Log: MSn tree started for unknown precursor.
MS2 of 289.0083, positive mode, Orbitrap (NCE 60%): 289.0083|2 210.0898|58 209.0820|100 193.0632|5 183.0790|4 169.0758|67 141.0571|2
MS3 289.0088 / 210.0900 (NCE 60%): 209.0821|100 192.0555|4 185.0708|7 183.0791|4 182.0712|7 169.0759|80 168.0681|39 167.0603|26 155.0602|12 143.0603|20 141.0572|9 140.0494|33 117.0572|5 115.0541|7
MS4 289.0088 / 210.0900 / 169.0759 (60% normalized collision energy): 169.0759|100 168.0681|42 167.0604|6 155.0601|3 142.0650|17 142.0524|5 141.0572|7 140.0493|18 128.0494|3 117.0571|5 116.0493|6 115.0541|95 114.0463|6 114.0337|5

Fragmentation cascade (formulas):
C12H10BrN4+, minus Br gives C12H10N4+, minus CHN2 gives C11H9N2+
ADDUCT: [M+H]+
FORMULA: C12H9BrN4
SMILES: Nc1nccc(-c2c[nH]c3ccc(Br)cc23)n1
NAME: 4-(5-bromo-1H-indol-3-yl)pyrimidin-2-amine
